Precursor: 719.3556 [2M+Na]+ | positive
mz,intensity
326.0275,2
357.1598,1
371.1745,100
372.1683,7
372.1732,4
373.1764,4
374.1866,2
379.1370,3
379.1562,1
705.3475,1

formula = C19H25FN2O3
instrument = Bruker timsTOF Pro 2
collision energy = 20 eV
ccs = 248.8
